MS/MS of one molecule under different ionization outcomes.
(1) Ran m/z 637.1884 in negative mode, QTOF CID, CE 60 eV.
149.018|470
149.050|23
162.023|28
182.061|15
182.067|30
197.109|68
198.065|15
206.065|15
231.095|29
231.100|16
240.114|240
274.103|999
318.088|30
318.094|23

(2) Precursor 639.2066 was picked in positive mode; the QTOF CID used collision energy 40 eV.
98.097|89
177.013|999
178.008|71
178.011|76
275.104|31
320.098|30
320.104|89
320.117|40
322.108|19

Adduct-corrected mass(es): 319.0978 from 637.1884 as [2M-H]-; 319.0997 from 639.2066 as [2M+H]+.
1. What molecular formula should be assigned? C15H17N3O3S
2. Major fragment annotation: from the [2M-H]- precursor, 274.103 C14H16N3OS-; 149.018 C7H5N2S-
3. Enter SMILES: CC1CCN(C(=O)c2ccc(-c3cc[nH]n3)s2)C(C(=O)O)C1
